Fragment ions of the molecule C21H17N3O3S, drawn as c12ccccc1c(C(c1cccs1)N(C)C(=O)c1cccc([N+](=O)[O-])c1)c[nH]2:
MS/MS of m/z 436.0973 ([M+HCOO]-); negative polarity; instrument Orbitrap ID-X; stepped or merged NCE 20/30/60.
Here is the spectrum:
45.993 17 NO2-
92.026 11
122.024 22
179.045 100
